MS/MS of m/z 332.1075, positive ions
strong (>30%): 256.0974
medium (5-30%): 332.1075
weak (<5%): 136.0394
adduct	[M+H]+
neutral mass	331.0991
candidate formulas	C13H18FN3O4S (+0.1 ppm), C16H17N3O3S (+3.5 ppm), C15H19ClFNO4 (+4.7 ppm); 32 CHNOPSFCl formulas within 5 ppm
formula	C16H17N3O3S
groups	nitro; thioether; benzene ring
name	2-[4-[(4-nitrophenyl)methoxy]phenyl]ethyl carbamimidothioate
smiles	c1cc(COc2ccc(CCSC(=N)N)cc2)ccc1[N+](=O)[O-]
instrument	Orbitrap ID-X
collision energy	15% (normalized)
